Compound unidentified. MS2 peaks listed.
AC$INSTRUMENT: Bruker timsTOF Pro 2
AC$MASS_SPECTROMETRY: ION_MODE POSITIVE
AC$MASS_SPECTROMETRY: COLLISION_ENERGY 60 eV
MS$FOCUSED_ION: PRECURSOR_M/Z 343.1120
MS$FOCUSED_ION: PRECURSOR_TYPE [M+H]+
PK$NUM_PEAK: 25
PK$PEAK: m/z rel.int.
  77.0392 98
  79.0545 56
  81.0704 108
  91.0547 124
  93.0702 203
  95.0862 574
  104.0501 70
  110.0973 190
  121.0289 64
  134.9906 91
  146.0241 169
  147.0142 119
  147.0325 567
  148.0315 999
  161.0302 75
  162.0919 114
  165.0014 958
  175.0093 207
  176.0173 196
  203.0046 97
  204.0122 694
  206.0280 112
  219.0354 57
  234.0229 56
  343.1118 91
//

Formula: C18H18N2O3S. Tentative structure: O=C(c1cnc(-c2ccc3c(c2)OCO3)s1)N1CC2CCCC2C1.
